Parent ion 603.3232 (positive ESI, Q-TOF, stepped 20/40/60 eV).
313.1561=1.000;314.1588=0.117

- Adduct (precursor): [2M+Na]+
- Neutral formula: C13H26N2O3S
